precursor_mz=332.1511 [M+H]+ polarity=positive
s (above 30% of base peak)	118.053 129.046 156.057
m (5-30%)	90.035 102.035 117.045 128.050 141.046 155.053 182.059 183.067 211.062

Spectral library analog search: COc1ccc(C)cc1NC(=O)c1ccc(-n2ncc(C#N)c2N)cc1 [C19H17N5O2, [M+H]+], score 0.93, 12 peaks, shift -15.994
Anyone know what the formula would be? C19H17N5O
MS2 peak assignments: 211.062 C11H7N4O+, 183.067 C10H7N4+, 156.057 C9H6N3+, 102.035 C7H4N+, 90.035 C6H4N+
SMILES: CCc1ccc(NC(=O)c2ccc(-n3ncc(C#N)c3N)cc2)cc1
Instrument: Bruker timsTOF Pro 2
Which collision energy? 60 eV
CCS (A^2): 191.7
